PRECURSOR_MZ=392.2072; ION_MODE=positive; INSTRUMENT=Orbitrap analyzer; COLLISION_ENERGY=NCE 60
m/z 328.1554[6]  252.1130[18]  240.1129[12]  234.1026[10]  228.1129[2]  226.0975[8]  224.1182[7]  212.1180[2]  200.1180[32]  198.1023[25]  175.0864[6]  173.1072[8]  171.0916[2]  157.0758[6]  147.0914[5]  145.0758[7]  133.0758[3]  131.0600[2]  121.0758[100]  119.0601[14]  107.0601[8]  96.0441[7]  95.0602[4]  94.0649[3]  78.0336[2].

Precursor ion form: [M+H]+. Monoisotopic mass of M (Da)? 391.2008. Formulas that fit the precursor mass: C22H25N5O2 (-2.3 ppm), C11H30FN7O5S (-3.6 ppm), C14H32ClF2N5OS (+3.9 ppm); 33 CHNOPSFCl formulas within 5 ppm. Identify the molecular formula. C22H25N5O2. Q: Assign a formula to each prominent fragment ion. 252.1130 C15H14N3O+; 240.1129 C14H14N3O+; 234.1026 C15H12N3+; 200.1180 C12H14N3+; 198.1023 C12H12N3+; 173.1072 C11H13N2+; 121.0758 C7H9N2+; 119.0601 C7H7N2+. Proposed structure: CCOC(=O)c1nc2cc(C)c(C)cc2nc1N1CCN(c2ccccn2)CC1. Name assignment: ETHYL 6,7-DIMETHYL-3-[4-(PYRIDIN-2-YL)PIPERAZIN-1-YL]QUINOXALINE-2-CARBOXYLATE.
